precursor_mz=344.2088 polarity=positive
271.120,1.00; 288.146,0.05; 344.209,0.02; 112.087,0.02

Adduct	[M+H]+
Neutral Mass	343.2008
Formula	C18H25N5O2
Fragments	288.146 C14H18N5O2+, 271.120 C14H15N4O2+
Groups	amide; aniline nitrogen; benzene ring; pyrazole
Smiles	Cc1cc(NC(=O)CNc2ccc(C(=O)NC(C)(C)C)cc2)n(C)n1
Name	N-tert-butyl-4-({[(1,3-dimethyl-1H-pyrazol-5-yl)carbamoyl]methyl}amino)benzamide
Instrument	Bruker timsTOF Pro 2
Collision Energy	20 eV
Ccs	184.0
